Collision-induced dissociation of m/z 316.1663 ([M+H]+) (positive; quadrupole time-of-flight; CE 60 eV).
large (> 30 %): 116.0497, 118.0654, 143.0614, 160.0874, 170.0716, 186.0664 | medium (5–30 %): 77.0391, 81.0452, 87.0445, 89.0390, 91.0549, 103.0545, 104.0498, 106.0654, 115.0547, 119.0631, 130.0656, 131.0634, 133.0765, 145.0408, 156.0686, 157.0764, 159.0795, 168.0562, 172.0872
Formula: C17H21N3O3
Groups: amide; benzene ring; pyrazole
Smiles: CC(C)n1nc(-c2ccccc2)cc1NC(=O)C1COCCO1
Name: N-[3-phenyl-1-(propan-2-yl)-1H-pyrazol-5-yl]-1,4-dioxane-2-carboxamide
